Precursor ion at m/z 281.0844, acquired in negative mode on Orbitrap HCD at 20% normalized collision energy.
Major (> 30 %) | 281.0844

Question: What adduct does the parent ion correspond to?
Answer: [M-H]-
Question: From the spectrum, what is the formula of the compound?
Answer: C15H11FN4O
Question: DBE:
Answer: 12
